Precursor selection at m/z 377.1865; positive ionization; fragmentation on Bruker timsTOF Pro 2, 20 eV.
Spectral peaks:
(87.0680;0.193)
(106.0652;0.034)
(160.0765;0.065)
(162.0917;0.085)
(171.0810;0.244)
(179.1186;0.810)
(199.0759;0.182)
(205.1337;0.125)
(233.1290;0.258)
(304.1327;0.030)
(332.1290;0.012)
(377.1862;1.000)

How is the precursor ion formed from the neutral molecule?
[M+H]+
What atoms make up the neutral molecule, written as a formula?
C23H24N2O3
Deduced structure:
CC(Oc1cccc2ccccc12)C(=O)Nc1ccc(CC(=O)N(C)C)cc1
Which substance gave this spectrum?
N-{4-[(dimethylcarbamoyl)methyl]phenyl}-2-(naphthalen-1-yloxy)propanamide
